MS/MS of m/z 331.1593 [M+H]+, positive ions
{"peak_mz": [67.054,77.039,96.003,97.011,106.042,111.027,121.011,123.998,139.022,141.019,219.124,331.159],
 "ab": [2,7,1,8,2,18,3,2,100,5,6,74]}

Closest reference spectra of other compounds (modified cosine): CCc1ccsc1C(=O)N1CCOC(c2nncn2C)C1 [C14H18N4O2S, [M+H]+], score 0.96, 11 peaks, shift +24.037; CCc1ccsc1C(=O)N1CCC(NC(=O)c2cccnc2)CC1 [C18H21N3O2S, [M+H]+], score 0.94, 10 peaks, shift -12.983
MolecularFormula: C17H22N4OS
Assign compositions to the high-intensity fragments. 219.124 C11H15N4O+; 139.022 C7H7OS+; 121.011 C7H5S+; 111.027 C6H7S+; 97.011 C5H5S+
Output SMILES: CCc1ccsc1C(=O)N1CCCN(c2ccc(C)nn2)CC1
Identified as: 1-(3-ethylthiophene-2-carbonyl)-4-(6-methylpyridazin-3-yl)-1,4-diazepane
MS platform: Bruker timsTOF Pro 2
CE: 20/40/60 eV combined
CCS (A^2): 171.8
